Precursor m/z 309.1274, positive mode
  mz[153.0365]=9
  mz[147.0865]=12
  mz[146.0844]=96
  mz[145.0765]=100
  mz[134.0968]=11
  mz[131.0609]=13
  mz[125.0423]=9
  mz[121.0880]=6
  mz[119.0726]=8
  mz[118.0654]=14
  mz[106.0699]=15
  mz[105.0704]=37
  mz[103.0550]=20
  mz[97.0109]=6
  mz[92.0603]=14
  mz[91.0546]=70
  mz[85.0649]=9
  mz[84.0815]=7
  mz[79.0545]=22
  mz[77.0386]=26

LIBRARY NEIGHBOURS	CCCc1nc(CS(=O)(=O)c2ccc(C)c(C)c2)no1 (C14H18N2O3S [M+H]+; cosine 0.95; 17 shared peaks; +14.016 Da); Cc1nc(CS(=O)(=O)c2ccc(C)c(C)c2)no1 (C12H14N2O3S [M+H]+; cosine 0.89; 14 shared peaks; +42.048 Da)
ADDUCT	[M+H]+
FORMULA	C15H20N2O3S
DIAGNOSTIC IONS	77.0386 = phenyl
SMILES	Cc1ccc(S(=O)(=O)Cc2noc(CC(C)C)n2)cc1C
INSTRUMENT	Bruker timsTOF Pro 2
COLLISION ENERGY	60 eV
CCS	174.1
